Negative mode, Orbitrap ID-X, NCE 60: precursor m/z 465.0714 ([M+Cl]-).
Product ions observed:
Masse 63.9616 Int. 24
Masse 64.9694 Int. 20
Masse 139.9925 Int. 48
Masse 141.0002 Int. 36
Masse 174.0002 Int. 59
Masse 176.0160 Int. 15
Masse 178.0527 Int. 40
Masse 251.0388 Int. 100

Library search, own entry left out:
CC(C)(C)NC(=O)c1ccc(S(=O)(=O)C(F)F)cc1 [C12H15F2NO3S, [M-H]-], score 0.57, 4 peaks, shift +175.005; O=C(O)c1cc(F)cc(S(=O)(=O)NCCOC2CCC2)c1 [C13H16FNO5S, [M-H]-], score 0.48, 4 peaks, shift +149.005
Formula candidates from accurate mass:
C13H24ClN4O8P (-0.1 ppm), C21H22N2O4S2 (-0.2 ppm), C23H21Cl2FN2O (+1.2 ppm), C14H28ClN4O3PS2 (-2.1 ppm), C18H20F2N2O6S (+2.3 ppm); 148 CHNOPSFCl formulas within 5 ppm
What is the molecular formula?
C21H22N2O4S2
Parent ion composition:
C21H22ClN2O4S2-
Ring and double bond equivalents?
12
What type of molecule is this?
Benzenoids > Benzene and substituted derivatives > Benzenesulfonamides
Annotation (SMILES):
CN(CC1CCCO1)S(=O)(=O)c1ccc(C(=O)Nc2ccc3sccc3c2)cc1
